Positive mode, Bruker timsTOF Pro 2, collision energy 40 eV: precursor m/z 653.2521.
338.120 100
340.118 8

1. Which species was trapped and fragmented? [2M+Na]+
2. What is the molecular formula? C15H22FNO3S
